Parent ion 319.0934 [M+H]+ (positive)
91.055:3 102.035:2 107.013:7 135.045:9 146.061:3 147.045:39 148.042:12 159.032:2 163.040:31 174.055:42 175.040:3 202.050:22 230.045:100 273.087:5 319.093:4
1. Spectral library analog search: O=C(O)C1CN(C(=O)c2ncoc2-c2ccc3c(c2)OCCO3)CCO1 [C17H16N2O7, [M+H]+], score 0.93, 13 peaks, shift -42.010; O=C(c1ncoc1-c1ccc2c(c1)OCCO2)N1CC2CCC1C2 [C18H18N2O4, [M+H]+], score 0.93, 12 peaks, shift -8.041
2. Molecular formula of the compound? C15H14N2O6
3. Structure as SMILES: CC(NC(=O)c1ncoc1-c1ccc2c(c1)OCCO2)C(=O)O
4. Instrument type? Bruker timsTOF Pro 2
5. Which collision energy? stepped 20/40/60 eV
6. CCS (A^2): 168.3
